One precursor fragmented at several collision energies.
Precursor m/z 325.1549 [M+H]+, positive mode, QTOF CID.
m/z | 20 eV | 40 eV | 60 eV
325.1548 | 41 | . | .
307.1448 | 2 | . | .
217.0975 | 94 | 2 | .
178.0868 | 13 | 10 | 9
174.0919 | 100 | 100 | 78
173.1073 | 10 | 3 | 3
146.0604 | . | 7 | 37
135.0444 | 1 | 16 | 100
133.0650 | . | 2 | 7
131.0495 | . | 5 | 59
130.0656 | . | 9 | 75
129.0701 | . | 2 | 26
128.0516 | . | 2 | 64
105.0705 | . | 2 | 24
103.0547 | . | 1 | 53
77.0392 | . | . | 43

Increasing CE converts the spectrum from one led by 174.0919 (C11H12NO+) to one led by 135.0444 (C8H7O2+).
Give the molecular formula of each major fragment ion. 217.0975 C12H13N2O2+, 178.0868 C10H12NO2+, 174.0919 C11H12NO+, 146.0604 C9H8NO+, 135.0444 C8H7O2+, 131.0495 C9H7O+, 130.0656 C9H8N+, 129.0701 C10H9+
What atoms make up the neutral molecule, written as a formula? C19H20N2O3
Structure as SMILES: O=C(NCCN1CCc2ccccc2C1=O)c1occ2c1CCC2
